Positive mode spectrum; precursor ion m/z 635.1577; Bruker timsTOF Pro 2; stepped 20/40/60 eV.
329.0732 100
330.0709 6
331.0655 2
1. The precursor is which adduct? [2M+Na]+
2. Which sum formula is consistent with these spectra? C15H15FN2O2S
3. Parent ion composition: C30H30F2N4NaO4S2+
